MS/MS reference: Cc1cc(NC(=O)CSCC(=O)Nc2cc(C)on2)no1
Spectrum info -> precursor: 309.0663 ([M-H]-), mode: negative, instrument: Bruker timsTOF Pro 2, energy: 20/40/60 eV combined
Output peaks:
mz=72.976 int=20 = C2HOS-; mz=82.030 int=14 = C4H4NO-; mz=83.991 int=7 = C3H2NS-; mz=86.991 int=25 = C3H3OS-; mz=96.033 int=59 = C4H4N2O-; mz=97.041 int=100 = C4H5N2O-; mz=125.018 int=4 = C5H5N2S-; mz=126.002 int=53; mz=126.986 int=8; mz=135.019 int=3; mz=169.008 int=73 = C6H5N2O2S-; mz=211.018 int=12 = C8H7N2O3S-
Collision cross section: 174.2
